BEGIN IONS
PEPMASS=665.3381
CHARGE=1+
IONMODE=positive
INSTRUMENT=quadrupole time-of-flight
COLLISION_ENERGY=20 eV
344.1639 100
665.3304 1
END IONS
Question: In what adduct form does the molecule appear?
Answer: [2M+Na]+
Question: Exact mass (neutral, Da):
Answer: 321.1740
Question: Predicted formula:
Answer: C18H24FNO3
